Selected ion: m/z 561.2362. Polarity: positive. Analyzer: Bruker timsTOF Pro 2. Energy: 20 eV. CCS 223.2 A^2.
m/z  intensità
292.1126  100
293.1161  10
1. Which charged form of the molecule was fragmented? [2M+Na]+
2. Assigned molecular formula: C14H17F2NO2
